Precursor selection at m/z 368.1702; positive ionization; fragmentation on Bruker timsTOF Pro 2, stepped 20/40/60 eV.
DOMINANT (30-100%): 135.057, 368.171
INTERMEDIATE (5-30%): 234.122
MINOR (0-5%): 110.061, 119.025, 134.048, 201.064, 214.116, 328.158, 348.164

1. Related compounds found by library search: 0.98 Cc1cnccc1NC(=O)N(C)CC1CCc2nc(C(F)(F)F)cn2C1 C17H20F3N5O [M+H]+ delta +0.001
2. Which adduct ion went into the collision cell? [M+H]+
3. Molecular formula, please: C17H20F3N5O
4. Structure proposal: Cc1cc(NC(=O)N(C)CC2CCc3nc(C(F)(F)F)cn3C2)ccn1
5. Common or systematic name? 3-methyl-1-(2-methylpyridin-4-yl)-3-{[2-(trifluoromethyl)-5H,6H,7H,8H-imidazo[1,2-a]pyridin-6-yl]methyl}urea
